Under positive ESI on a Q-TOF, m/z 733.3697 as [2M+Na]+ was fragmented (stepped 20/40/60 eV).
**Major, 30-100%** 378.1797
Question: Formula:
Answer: C20H25N3O3
Question: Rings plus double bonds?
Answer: 10
